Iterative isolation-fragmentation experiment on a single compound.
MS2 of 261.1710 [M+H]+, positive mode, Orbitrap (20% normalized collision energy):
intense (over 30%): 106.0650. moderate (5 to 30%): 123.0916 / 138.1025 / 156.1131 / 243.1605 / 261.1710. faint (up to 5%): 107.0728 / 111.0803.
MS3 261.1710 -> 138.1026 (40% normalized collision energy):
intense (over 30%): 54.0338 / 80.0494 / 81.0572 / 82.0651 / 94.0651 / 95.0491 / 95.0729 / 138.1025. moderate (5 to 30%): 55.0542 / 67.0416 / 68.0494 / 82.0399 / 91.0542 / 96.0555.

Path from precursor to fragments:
C14H21N4O+ -(C7H9NO)-> C7H12N3+
MolecularFormula: C14H20N4O
What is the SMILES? CC(C)C(O)Cc1cn(C(C)c2ccccn2)nn1
